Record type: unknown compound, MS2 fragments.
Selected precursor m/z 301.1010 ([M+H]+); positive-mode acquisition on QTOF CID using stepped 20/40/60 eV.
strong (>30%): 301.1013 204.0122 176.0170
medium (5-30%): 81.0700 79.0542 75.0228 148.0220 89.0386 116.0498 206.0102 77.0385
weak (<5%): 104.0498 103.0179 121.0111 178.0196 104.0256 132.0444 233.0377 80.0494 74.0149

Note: [M+H]+ assumed; M = 301.1010 - 1.0073 = 300.0937 Da.
Considering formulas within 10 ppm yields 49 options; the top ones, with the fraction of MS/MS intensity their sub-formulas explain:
C8H18ClFN6OS +0.6 ppm, 73%
C7H18FN6O2PS +1.2 ppm, 85%
C10H15F3N2O5 +1.4 ppm, 74%
C16H16N2O2S +1.6 ppm, 93%
C9H13FN8OS +6.7 ppm, 55%
Of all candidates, C16H16N2O2S explains the product ions best (+1.6 ppm, RDBE 10).
Proposed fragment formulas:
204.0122 C10H6NO2S+, loss of C6H11N
176.0170 C9H6NOS+, loss of C7H11NO
148.0220 C8H6NS+, loss of C8H11NO2
116.0498 C8H6N+, loss of C8H11NO2S
89.0386 C7H5+, loss of C9H12N2O2S
81.0700 C6H9+, loss of C10H8N2O2S
79.0542 C6H7+, loss of C10H10N2O2S
77.0385 C6H5+, loss of C10H12N2O2S; phenyl
75.0228 C6H3+, loss of C10H14N2O2S
Fragments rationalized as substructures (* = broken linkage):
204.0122 *C(=O)c1cccc(Oc2nccs2)c1
176.0170 *c1cccc(Oc2nccs2)c1
81.0700 *CC1CCC(*)C1
77.0385 *c1cccc(*)c1
Annotation: O=C(c1cccc(Oc2nccs2)c1)N1CC2CCC1C2, C16H16N2O2S
